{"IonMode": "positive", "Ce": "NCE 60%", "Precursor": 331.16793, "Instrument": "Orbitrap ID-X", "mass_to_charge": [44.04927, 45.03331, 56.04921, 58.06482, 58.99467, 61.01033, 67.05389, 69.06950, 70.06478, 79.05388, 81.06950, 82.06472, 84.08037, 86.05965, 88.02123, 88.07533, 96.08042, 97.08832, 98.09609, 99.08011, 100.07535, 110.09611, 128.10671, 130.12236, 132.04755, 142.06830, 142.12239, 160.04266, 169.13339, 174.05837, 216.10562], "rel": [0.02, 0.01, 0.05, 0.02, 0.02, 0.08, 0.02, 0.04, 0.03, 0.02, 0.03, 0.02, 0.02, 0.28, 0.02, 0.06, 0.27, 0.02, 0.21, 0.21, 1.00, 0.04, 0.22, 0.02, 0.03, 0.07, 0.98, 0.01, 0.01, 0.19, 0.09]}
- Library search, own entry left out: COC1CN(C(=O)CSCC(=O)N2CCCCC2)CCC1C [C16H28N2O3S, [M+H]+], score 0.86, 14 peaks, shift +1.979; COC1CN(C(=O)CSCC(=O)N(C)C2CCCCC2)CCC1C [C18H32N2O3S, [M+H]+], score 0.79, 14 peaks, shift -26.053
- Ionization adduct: [M+H]+
- Suggest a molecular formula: C15H26N2O4S
- Elucidated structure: COC1CN(C(=O)CSCC(=O)N2CCOCC2)CCC1C
